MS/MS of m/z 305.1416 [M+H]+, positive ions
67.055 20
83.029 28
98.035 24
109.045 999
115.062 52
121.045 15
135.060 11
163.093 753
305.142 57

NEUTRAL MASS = 304.1336
FORMULA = C15H17FN4O2
FRAGMENTS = 163.093 C11H12F+; 115.062 C3H7N4O+; 109.045 C7H6F+
DIAGNOSTIC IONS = 109.045 = fluorobenzyl
GROUPS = amide, benzene ring, aryl fluoride
SMILES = O=C(NCc1n[nH]c(=O)[nH]1)C1(c2ccc(F)cc2)CCCC1
INSTRUMENT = Bruker timsTOF Pro 2
COLLISION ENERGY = stepped 20/40/60 eV
CCS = 173.9
